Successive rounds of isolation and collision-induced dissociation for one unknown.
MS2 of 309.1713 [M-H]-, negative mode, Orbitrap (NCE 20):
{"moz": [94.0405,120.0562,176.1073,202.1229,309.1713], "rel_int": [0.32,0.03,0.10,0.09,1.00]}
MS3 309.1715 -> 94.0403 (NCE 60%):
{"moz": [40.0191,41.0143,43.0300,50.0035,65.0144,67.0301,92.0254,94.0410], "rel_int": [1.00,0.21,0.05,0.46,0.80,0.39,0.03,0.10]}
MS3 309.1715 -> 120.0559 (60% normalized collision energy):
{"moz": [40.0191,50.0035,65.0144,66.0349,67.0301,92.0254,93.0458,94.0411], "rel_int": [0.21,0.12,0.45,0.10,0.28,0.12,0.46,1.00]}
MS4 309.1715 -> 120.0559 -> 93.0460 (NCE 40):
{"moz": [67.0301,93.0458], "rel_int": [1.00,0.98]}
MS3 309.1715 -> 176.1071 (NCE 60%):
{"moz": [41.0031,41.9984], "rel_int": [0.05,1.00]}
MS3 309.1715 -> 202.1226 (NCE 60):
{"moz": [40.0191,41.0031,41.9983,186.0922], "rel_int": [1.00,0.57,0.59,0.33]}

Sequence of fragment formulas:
C18H21N4O- -(C14H17NO)-> C4H4N3-
C18H21N4O- -(C12H15NO)-> C6H6N3- -(CHN)-> C5H5N2-
C18H21N4O- -(C7H7N3)-> C11H14NO-
C18H21N4O- -(C5H5N3)-> C13H16NO-
Formula: C18H22N4O
Smiles: c1cc(C(C)(C)C)ccc1C(=O)N1CC(Nc2ccncn2)C1
